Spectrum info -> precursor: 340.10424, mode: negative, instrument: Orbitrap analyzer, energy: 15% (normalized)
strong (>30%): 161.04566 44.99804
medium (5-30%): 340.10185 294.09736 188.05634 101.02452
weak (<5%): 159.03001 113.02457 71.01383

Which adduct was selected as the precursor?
[M+HCOO]-
Chemical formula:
C14H17NO6
Predicted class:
Organic oxygen compounds > Organooxygen compounds > Carbohydrates and carbohydrate conjugates
Key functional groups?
alcohol, nitrile, glycoside, benzene ring
Deduced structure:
OC1C(O)C(CO)OC(OC(C#N)c2ccccc2)C1O
Molecule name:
Prulaurasin
Taxa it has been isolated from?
Passiflora edulis, Sambucus nigra, Perilla frutescens, Prunus serotina and others
